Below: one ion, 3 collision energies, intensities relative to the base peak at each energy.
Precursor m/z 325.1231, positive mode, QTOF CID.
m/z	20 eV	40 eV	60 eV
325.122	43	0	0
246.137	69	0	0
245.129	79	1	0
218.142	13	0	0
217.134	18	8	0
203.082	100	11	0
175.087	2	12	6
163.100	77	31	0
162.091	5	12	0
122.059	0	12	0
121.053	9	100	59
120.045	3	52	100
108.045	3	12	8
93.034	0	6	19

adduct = [M+H]+
formula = C15H20N2O4S
smiles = CCCOc1ccc(N(Cc2cc(C)no2)S(C)(=O)=O)cc1
